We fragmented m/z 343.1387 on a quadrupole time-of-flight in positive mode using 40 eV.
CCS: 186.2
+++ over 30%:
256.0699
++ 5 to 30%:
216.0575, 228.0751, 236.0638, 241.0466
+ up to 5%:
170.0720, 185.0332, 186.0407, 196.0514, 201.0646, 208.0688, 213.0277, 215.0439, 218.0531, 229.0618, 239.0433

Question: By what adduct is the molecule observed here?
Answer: [M+H]+
Question: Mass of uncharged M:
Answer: 342.1304
Question: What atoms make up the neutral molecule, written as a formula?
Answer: C15H17F3N4O2
Question: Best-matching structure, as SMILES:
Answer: CC(C)NC(=O)C(C)NC(=O)c1ccc2nc(C(F)(F)F)cn2c1
